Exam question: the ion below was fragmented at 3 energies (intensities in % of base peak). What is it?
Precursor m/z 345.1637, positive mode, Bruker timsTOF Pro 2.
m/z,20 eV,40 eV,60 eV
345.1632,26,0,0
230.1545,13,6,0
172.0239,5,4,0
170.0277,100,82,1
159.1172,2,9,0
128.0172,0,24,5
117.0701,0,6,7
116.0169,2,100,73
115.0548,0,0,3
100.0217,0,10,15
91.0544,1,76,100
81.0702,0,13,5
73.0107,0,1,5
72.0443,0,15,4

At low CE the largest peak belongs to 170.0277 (C7H8NO2S+); by high CE, 91.0544 (C7H7+) is largest.
Question: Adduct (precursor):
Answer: [M+H]+
Question: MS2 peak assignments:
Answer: 230.1545 C15H20NO+, 170.0277 C7H8NO2S+, 128.0172 C5H6NOS+, 116.0169 C4H6NOS+, 100.0217 C4H6NS+, 91.0544 C7H7+, 81.0702 C6H9+, 72.0443 C3H6NO+
Question: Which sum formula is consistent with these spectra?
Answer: C19H24N2O2S
Question: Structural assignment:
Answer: Cc1csc(=O)n1CCC(=O)NCC1(c2ccccc2)CCCC1
